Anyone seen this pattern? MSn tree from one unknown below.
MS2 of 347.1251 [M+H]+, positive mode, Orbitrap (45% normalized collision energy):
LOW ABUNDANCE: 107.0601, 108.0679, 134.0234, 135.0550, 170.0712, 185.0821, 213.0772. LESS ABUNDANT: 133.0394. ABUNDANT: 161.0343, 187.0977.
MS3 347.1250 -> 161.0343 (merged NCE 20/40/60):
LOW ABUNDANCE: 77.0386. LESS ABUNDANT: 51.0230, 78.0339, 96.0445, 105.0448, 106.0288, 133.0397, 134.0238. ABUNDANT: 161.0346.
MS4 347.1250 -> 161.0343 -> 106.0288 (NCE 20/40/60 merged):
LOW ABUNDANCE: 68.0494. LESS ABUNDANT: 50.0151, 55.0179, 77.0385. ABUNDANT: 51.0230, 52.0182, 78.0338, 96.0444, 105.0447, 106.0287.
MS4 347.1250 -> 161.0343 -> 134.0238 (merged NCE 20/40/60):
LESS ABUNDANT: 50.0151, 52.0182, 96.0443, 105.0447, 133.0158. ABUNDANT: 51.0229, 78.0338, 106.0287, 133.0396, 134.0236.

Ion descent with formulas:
C18H15N6O2+ -(C10H10N4)-> C8H5N2O2+ -(C2HNO)-> C6H4NO+
C18H15N6O2+ -(C10H10N4)-> C8H5N2O2+ -(CHN)-> C7H4NO2+
Question: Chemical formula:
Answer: C18H14N6O2
Question: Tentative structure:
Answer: O=C(Nc1ccc(Nc2ncccn2)cc1)c1cn[nH]c1-c1ccco1
